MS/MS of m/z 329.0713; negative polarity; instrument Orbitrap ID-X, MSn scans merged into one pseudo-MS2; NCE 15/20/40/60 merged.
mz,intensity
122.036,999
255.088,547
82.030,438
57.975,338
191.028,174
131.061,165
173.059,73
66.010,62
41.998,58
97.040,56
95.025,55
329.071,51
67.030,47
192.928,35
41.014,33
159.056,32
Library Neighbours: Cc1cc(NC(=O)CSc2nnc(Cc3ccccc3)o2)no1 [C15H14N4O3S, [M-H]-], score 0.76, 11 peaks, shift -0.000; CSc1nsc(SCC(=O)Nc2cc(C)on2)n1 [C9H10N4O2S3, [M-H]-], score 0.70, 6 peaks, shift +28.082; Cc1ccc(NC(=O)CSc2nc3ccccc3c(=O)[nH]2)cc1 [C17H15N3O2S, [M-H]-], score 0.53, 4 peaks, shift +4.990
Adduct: [M-H]-
Formula: C15H14N4O3S
Precursor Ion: C15H13N4O3S-
Fragments: 191.028 C9H7N2OS-, 131.061 C8H7N2-, 82.030 C4H4NO-, 57.975 CNS-, 41.998 CNO-
Diagnostic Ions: 41.998 = cyanate
Smiles: Cc1cc(NC(=O)CSc2nnc(-c3ccccc3C)o2)no1
